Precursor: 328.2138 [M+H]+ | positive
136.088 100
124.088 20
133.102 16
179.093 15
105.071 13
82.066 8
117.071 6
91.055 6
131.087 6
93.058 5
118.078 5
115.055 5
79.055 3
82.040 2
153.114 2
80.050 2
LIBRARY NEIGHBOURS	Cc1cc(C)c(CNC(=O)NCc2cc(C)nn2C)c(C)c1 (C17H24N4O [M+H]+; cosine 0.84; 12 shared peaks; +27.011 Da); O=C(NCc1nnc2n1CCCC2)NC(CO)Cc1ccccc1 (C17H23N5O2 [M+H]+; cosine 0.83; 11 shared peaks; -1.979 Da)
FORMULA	C18H25N5O
FRAGMENTS	179.093 C8H11N4O+, 136.088 C7H10N3+, 133.102 C10H13+, 131.087 C10H11+, 124.088 C6H10N3+, 117.071 C9H9+, 105.071 C8H9+, 91.055 C7H7+
GROUPS	urea, benzene ring
SMILES	Cc1cc(C)cc(C(C)NC(=O)NCc2nnc3n2CCCC3)c1
INSTRUMENT	Bruker timsTOF Pro 2
COLLISION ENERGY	60 eV
CCS	182.0
